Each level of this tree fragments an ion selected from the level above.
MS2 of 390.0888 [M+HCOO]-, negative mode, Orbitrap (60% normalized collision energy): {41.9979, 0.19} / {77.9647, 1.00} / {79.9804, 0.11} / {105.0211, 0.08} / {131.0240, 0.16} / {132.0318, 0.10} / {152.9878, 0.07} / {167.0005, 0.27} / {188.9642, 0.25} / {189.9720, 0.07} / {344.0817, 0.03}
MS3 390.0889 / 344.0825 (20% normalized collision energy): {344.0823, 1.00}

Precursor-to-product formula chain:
C15H21ClN3O5S-, minus CH2O2 gives C14H19ClN3O3S-
Q: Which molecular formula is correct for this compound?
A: C14H20ClN3O3S
Q: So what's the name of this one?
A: clopamide
Q: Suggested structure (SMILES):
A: CC1CCCC(C)N1NC(=O)c1ccc(Cl)c(S(N)(=O)=O)c1
